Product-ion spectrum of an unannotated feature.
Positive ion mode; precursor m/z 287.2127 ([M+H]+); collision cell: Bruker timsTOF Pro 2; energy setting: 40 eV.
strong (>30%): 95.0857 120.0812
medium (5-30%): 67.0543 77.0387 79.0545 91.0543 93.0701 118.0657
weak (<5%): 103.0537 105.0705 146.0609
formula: C18H26N2O
smiles: CN(C)Cc1ccc(CNC(=O)C2CCC3CC3C2)cc1
